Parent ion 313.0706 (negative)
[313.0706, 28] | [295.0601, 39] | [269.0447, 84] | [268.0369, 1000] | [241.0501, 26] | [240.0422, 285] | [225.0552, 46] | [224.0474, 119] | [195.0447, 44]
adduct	[M-H]-
neutral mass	314.0790
candidate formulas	C16H9F3N4 (-0.2 ppm), C10H17ClF2N4OS (-0.3 ppm), C12H14F4O5 (+0.4 ppm), C9H15F5O6 (-3.2 ppm), C17H14O6 (-3.7 ppm); 36 CHNOPSFCl formulas within 5 ppm
formula	C17H14O6
precursor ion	C17H13O6-
fragments	269.0447 C15H9O5-, 268.0369 C15H8O5-, 240.0422 C14H8O4-, 225.0552 C14H9O3-, 224.0474 C14H8O3-
class	Anthracenes / Anthraquinones
np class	Polyketides; Polycyclic aromatic polyketides
groups	ketone, phenol, alcohol, benzene ring
smiles	CC(O)Cc1cc(O)c2c(c1)C(=O)c1cc(O)cc(O)c1C2=O
name	1,3,8-trihydroxy-6-[(2S)-2-hydroxypropyl]anthracene-9,10-dione
reported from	Penicillium restrictum, Penicillium oxalicum, Echinaster echinophorus and 1 more
instrument	Orbitrap ID-X
collision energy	NCE 60
